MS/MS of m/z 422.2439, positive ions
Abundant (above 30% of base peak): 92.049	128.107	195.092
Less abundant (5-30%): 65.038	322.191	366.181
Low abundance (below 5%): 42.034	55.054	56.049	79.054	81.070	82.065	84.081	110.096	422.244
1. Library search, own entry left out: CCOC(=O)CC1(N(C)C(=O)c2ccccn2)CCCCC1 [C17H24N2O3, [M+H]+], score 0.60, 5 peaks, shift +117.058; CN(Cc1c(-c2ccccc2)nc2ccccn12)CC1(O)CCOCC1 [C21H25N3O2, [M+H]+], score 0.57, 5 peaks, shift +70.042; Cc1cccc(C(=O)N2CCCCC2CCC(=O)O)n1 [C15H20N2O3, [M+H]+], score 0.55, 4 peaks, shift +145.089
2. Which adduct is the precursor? [M+H]+
3. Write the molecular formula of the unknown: C25H31N3O3
4. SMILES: CC(C)(C)OC(=O)N1CCC(C(CO)n2c(-c3ccccc3)nc3ccccc32)CC1
5. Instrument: Orbitrap ID-X, MSn scans merged into one pseudo-MS2
6. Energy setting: stepped or merged NCE 20/30/40/60
